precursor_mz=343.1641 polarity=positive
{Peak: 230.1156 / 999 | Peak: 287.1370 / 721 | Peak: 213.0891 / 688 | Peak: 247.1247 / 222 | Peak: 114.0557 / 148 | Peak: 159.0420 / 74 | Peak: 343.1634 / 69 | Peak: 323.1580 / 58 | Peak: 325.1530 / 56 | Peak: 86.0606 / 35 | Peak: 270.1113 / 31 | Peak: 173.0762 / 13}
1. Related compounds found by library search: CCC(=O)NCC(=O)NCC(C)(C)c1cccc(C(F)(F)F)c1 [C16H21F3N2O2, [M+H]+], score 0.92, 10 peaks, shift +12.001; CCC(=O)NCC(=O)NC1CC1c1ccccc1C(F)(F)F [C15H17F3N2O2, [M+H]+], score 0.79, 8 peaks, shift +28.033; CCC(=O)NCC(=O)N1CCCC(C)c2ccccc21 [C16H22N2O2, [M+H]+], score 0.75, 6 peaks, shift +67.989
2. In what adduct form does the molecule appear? [M+H]+
3. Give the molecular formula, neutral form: C17H21F3N2O2
4. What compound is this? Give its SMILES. CCC(=O)NCC(=O)NCC1(c2cccc(C(F)(F)F)c2)CCC1
5. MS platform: Bruker timsTOF Pro 2
6. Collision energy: 20 eV
7. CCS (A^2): 172.6
